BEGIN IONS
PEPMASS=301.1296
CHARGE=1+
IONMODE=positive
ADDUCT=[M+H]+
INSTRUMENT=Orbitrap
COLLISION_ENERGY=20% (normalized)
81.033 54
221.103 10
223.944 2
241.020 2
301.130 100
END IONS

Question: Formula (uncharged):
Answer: C15H16N4O3
Question: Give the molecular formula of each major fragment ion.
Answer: 221.103 C10H13N4O2+, 81.033 C5H5O+
Question: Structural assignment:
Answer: Cc1cnc2c(c1NCc1ccco1)c(=O)n(C)c(=O)n2C
